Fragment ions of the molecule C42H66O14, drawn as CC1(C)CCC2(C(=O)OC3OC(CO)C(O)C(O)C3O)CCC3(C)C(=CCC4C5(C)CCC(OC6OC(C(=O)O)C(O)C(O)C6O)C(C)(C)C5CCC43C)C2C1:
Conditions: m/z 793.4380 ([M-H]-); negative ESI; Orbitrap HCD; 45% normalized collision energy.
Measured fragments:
MZ,Intensity
59.013,10
71.014,10
72.993,5
75.008,100
85.029,47
95.013,9
99.008,8
101.024,4
113.024,38
157.014,7
455.351,7
569.384,7
